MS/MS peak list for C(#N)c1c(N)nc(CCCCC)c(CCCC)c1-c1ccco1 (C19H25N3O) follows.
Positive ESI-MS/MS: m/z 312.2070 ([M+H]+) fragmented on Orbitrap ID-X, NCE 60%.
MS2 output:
(226.098 | 100) | (240.113 | 80) | (212.082 | 73) | (198.103 | 58) | (184.087 | 39) | (312.207 | 28) | (213.090 | 25) | (172.087 | 15) | (212.118 | 14) | (171.079 | 13) | (200.082 | 11) | (157.076 | 10).
